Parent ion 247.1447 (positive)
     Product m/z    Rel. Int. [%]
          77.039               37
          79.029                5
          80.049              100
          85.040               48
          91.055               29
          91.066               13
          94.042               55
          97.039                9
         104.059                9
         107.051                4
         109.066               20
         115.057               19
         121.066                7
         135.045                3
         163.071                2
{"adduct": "[M+H]+", "neutral_mass": "246.1368", "formula": "C14H18N2O2", "precursor_ion": "C14H19N2O2+", "diagnostic_ions": "77.039 = phenyl", "smiles": "C#CCNC(=O)NCC(C)Oc1ccc(C)cc1", "instrument": "Bruker timsTOF Pro 2", "collision_energy": "60 eV", "ccs": "159.9"}
